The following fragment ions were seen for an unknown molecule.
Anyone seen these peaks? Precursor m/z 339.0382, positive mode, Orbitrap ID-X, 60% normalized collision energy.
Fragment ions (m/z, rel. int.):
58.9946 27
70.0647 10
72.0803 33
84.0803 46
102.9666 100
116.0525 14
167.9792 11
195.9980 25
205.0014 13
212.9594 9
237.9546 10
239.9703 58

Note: [M+H]+ assumed; M = 339.0382 - 1.0073 = 338.0309 Da.
Mass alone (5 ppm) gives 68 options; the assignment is C15H15ClN2OS2, error -1.5 ppm, RDBE 9.
Interpreting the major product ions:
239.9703 C10H7ClNS2+, loss of C5H9NO
205.0014 C10H7NS2+, loss of C5H9ClNO
195.9980 C9H7ClNS+, loss of C6H9NOS
116.0525 C5H10NS+, loss of C10H6ClNOS
84.0803 C5H10N+, loss of C10H6ClNOS2
72.0803 C4H10N+, loss of C11H6ClNOS2
58.9946 C2H3S+, loss of C13H13ClN2OS
Candidate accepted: O=C(CSc1nc(-c2ccc(Cl)cc2)cs1)N1CCCC1, C15H15ClN2OS2.
